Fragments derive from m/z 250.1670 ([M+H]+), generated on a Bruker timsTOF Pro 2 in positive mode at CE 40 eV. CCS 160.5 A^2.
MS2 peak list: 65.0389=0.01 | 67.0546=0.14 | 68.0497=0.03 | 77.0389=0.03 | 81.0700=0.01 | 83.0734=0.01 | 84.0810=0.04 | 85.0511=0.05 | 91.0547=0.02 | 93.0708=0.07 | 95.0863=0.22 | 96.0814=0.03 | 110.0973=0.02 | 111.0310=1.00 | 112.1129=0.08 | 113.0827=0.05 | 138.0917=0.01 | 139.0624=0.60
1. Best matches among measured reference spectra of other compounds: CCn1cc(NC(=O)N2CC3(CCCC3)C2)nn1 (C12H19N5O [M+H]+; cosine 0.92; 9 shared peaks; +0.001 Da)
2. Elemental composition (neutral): C12H19N5O
3. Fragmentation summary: 139.0624 C5H7N4O+, 113.0827 C4H9N4+, 112.1129 C7H14N+, 111.0310 C3H3N4O+, 95.0863 C7H11+, 93.0708 C7H9+, 85.0511 C2H5N4+, 67.0546 C5H7+
4. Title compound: N-(1-ethyl-1H-1,2,3-triazol-4-yl)-5-azaspiro[2.5]octane-5-carboxamide
5. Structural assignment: CCn1cc(NC(=O)N2CCCC3(CC3)C2)nn1
